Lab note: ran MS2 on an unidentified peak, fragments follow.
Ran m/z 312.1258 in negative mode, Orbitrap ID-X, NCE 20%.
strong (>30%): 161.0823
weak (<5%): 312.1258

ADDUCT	[M-H]-
FORMULA	C16H16FN5O
SMILES	CCc1nc2c(NC(=O)NCc3ccc(F)cc3)cccn2n1
NAME	3-{2-ETHYL-[1,2,4]TRIAZOLO[1,5-A]PYRIDIN-8-YL}-1-[(4-FLUOROPHENYL)METHYL]UREA
